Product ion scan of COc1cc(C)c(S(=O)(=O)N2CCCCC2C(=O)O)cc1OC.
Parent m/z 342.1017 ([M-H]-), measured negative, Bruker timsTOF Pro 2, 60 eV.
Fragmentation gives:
#mass/charge	RelativeIntensity %	assignment
63.963	3	O2S-
93.035	31	C6H5O-
121.030	100
136.053	63	C8H8O2-
137.023	3
151.076	12	C9H11O2-
